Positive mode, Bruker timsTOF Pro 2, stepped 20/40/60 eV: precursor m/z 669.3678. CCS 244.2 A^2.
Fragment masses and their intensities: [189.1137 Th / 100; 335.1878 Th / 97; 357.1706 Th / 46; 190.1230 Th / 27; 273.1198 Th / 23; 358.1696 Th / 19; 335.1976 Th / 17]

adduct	[2M+H]+
neutral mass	334.1794
formula	C20H22N4O
rdbe	12
smiles	c1cc(C#N)ncc1N1CCN(C(=O)CCCc2ccccc2)CC1
name	5-[4-(4-phenylbutanoyl)piperazin-1-yl]pyridine-2-carbonitrile
